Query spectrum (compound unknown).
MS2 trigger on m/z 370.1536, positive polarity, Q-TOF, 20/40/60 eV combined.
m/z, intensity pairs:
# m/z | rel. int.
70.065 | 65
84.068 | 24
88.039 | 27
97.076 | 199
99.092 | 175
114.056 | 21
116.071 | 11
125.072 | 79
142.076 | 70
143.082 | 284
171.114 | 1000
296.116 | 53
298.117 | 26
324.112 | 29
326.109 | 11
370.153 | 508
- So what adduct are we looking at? [M+H]+
- Major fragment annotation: 171.114 C8H15N2O2+, 143.082 C6H11N2O2+, 97.076 C5H9N2+
- What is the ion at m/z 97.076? C5H9N2+
- Anyone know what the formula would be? C17H24ClN3O4
- Elucidated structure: CCOC(=O)N1CCN(CC(=O)NCCOc2ccc(Cl)cc2)CC1
